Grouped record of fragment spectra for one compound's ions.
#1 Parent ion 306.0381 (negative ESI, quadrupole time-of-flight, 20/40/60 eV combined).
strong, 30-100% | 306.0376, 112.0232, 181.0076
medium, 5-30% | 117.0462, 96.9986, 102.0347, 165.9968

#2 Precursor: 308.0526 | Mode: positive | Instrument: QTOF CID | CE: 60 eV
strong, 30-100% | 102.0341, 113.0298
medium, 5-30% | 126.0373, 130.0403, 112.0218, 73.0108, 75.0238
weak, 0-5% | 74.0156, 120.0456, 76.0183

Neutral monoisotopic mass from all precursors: 307.0454 from 306.0381 as [M-H]-; 307.0453 from 308.0526 as [M+H]+.
Question: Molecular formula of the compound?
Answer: C13H13N3O2S2
Question: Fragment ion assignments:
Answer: from the [M-H]- precursor, 181.0076 C7H5N2O2S-; 165.9968 C7H4NO2S-; 112.0232 C5H6NS-; 102.0347 C7H4N-; 96.9986 C4H3NS-
Question: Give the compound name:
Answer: 3-cyano-N-[2-(4-methyl-1,3-thiazol-2-yl)ethyl]benzene-1-sulfonamide
Question: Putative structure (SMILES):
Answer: Cc1csc(CCNS(=O)(=O)c2cccc(C#N)c2)n1
